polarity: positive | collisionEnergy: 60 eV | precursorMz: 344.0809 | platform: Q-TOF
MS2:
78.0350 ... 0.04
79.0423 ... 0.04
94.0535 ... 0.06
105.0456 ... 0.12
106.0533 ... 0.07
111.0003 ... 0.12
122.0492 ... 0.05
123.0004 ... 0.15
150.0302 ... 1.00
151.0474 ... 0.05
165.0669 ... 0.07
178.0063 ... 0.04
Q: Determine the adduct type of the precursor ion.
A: [M+H]+
Q: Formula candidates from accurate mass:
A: C13H7F2N9O (-1.6 ppm), C17H14ClN3O3 (+3.7 ppm), C13H20Cl2FNO4 (-5.0 ppm), C13H12F3N5OS (+6.3 ppm), C21H14NO2P (-7.6 ppm); 90 CHNOPSFCl formulas within 10 ppm
Q: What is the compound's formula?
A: C17H14ClN3O3
Q: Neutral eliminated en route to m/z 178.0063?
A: C8H10N2O2
Q: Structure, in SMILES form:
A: COc1ncc(C)cc1NC(=O)c1cc(-c2cccc(Cl)c2)no1
Q: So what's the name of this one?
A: 3-(3-chlorophenyl)-N-(2-methoxy-5-methylpyridin-3-yl)-1,2-oxazole-5-carboxamide
